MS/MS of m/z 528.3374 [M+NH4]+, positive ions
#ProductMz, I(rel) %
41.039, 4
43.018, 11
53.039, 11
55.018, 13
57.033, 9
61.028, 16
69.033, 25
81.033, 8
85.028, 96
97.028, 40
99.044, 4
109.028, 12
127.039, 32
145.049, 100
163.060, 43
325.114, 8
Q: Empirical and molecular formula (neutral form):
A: C24H46O11
Q: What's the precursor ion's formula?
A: C24H50NO11+
Q: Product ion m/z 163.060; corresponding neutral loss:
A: C18H39NO6
Q: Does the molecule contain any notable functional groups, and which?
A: alcohol; glycoside; long alkyl chain
Q: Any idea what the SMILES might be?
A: OC1C(OC2C(CO)OC(OCCCCCCCCCCCC)C(O)C2O)OC(CO)C(O)C1O
Q: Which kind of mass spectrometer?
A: Orbitrap ID-X, MSn scans merged into one pseudo-MS2
Q: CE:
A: merged NCE 15/20/40/60
